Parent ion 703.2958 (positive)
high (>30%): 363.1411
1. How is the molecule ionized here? [2M+Na]+
2. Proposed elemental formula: C18H20N4O3
3. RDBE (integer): 11
4. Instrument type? Bruker timsTOF Pro 2
5. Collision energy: 20 eV
6. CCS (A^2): 267.8
